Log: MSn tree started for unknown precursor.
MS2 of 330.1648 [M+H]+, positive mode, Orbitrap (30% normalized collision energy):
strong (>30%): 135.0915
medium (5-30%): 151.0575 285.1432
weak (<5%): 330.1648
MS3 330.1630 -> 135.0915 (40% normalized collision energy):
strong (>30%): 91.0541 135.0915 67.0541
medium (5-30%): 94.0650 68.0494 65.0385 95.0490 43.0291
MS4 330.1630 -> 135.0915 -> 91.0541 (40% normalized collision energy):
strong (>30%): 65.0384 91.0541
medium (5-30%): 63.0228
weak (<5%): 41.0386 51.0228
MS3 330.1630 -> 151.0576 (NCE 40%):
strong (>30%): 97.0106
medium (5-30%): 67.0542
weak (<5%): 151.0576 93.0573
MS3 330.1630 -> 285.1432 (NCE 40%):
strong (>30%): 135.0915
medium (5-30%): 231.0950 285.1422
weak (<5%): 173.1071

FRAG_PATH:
C18H24N3OS+ -(C10H13NOS)-> C8H11N2+ -(CH4N2)-> C7H7+
C18H24N3OS+ -(C9H13N3O)-> C9H11S+
C18H24N3OS+ -(CH3NO)-> C17H21N2S+
- Candidate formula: C18H23N3OS
- Structure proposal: Cn1nc(CNC(=O)C2(c3cccs3)CCCC2)cc1C1CC1
